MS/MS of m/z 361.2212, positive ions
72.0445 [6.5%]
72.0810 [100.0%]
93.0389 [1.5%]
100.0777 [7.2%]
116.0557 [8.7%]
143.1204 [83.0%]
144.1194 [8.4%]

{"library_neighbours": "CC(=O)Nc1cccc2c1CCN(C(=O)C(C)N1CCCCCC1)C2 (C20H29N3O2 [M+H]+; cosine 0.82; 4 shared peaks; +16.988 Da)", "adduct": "[M+Na]+", "neutral_mass": "338.2318", "formula": "C17H30N4O3", "fragments": "143.1204 C7H15N2O+, 100.0777 C5H10NO+, 72.0810 C4H10N+, 72.0445 C3H6NO+", "smiles": "CC(C)NC(=O)CN(C)CC(=O)NC(=O)NCCC1=CCCCC1", "name": "2-{[2-({[2-(cyclohex-1-en-1-yl)ethyl]carbamoyl}amino)-2-oxoethyl](methyl)amino}-N-(propan-2-yl)acetamide", "instrument": "Bruker timsTOF Pro 2", "collision_energy": "60 eV", "ccs": "197.4"}
